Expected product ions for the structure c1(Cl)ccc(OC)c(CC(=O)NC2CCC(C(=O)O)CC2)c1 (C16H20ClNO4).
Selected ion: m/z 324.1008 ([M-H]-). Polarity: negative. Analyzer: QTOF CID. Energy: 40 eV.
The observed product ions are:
124.077 ... 8 = C7H10NO-; 140.004 ... 69 = C7H5ClO-; 141.011 ... 17 = C7H6ClO-; 142.088 ... 100 = C7H12NO2-
165.982 ... 3 = C8H3ClO2-; 166.990 ... 7 = C8H4ClO2-; 168.066 ... 10 = C8H10NO3-
